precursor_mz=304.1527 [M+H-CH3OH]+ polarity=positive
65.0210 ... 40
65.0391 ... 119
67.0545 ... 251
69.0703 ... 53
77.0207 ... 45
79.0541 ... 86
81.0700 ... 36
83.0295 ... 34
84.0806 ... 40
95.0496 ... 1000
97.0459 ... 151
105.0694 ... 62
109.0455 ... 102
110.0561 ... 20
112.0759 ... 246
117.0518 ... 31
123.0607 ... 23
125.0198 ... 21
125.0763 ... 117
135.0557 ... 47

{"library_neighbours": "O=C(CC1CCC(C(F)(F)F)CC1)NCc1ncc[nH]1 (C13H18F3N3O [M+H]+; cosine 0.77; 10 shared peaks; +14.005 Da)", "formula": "C16H24F3NO3", "groups": "ester, amide, methoxy, trifluoromethyl", "smiles": "C1(CC(=O)NC2CCCC2C(=O)OC)CCC(C(F)(F)F)CC1", "instrument": "Bruker timsTOF Pro 2", "collision_energy": "60 eV", "ccs": "167.1"}
